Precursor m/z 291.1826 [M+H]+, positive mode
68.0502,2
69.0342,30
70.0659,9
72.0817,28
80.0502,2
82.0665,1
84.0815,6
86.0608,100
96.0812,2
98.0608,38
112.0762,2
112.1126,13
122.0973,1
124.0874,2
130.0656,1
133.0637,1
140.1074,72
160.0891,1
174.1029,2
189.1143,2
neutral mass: 290.1743
formula: C15H22N4O2
smiles: CC(C)C(C(=O)Nc1cc(C2CC2)n[nH]1)N1CCCC1=O
instrument: Bruker timsTOF Pro 2
collision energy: 60 eV
ccs: 174.1
